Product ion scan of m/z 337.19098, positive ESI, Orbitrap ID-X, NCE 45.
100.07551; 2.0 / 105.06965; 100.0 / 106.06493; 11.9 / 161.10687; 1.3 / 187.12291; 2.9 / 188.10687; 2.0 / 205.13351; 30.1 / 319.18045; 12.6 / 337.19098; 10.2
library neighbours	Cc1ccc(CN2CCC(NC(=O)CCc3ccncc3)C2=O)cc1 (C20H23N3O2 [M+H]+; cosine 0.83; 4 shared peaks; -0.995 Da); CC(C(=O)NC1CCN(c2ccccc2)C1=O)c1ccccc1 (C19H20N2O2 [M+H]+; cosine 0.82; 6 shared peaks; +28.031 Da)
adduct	[M+H]+
formula	C21H24N2O2
fragments	319.18045 C21H23N2O+, 205.13351 C12H17N2O+, 106.06493 C7H8N+, 105.06965 C8H9+
rdbe	11
smiles	Cc1cccc(CC(=O)Nc2ccc(C)c(N3CCCCC3=O)c2)c1
